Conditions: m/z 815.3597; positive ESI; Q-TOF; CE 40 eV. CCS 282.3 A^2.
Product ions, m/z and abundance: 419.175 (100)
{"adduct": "[2M+Na]+", "formula": "C23H25FN2O3"}
